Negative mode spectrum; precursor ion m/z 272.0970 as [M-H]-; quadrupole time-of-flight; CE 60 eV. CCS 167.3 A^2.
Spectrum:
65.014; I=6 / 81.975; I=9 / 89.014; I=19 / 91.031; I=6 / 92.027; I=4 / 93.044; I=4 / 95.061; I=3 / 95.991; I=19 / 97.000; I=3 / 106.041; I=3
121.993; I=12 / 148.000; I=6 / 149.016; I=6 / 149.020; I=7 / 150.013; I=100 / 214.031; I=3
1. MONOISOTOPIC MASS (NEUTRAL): 273.1048
2. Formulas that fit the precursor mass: C12H17ClFN3O (-0.5 ppm), C13H15N5S (-2.0 ppm), C14H21Cl2N (-3.0 ppm), C9H17F2NO6 (+6.9 ppm), C13H20FNS2 (+7.9 ppm); 21 CHNOPSFCl formulas within 10 ppm
3. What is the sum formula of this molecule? C13H15N5S
4. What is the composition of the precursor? C13H14N5S-
5. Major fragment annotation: 150.013 C6H4N3S-, 95.061 C5H7N2-, 93.044 C5H5N2-
6. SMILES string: Cc1c(C(C)Nc2ncnc3sccc23)cnn1C
